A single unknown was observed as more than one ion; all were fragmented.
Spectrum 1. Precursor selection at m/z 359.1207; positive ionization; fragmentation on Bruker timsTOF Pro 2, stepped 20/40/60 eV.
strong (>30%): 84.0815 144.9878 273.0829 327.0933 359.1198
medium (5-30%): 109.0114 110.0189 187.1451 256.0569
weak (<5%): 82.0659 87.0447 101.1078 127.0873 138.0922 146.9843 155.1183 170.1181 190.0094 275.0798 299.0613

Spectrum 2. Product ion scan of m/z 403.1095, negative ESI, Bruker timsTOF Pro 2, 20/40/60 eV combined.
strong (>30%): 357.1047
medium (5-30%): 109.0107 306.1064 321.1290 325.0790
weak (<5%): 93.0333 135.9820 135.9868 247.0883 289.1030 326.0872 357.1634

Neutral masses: 358.1134 from 359.1207 as [M+H]+, 358.1113 from 403.1095 as [M+HCOO]-.
formula	C16H23ClN2O3S
fragments	from the [M+HCOO]- precursor, 357.1047 C16H22ClN2O3S-; 325.0790 C15H18ClN2O2S-; 321.1290 C16H21N2O3S-; 109.0107 C6H5S-
smiles	COCCC(=O)N1CCC(NC(=O)C(C)c2ccc(Cl)s2)CC1
name	2-(5-chlorothiophen-2-yl)-N-[1-(3-methoxypropanoyl)piperidin-4-yl]propanamide
